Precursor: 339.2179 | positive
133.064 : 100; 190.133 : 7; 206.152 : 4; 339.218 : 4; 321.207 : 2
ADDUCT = [M+H]+
FORMULA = C20H26N4O
FRAGMENTS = 206.152 C11H18N4+; 190.133 C11H16N3+; 133.064 C9H9O+
SMILES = CCc1ccc(C(=O)NCc2cc(C)nc(N3CCCCC3)n2)cc1
INSTRUMENT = Orbitrap ID-X
COLLISION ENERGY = NCE 45%
